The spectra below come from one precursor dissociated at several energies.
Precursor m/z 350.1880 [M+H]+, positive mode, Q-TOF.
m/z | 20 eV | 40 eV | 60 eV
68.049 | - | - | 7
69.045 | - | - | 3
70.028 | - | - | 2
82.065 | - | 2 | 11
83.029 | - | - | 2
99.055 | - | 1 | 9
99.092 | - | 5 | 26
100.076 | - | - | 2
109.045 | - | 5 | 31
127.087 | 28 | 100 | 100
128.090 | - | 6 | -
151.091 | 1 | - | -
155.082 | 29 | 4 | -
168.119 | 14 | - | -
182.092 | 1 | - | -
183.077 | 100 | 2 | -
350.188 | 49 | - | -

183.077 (C8H11N2O3+) is most intense at low collision energy but is overtaken by 127.087 (C6H11N2O+) at high collision energy.
1. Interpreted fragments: 183.077 C8H11N2O3+; 168.119 C10H15FN+; 155.082 C7H11N2O2+; 127.087 C6H11N2O+; 109.045 C7H6F+; 99.092 C5H11N2+; 82.065 C5H8N+
2. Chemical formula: C18H24FN3O3
3. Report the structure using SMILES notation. O=C(CN1CCN(CC)C(=O)C1=O)NCC(C)(C)c1ccccc1F
